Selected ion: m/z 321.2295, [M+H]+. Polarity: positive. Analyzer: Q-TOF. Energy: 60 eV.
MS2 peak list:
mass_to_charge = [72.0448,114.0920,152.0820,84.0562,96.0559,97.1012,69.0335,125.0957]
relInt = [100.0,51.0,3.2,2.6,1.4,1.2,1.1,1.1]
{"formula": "C17H28N4O2", "smiles": "CN(C)C(=O)CCCn1ccc(NC(=O)C2C(C)(C)C2(C)C)n1"}
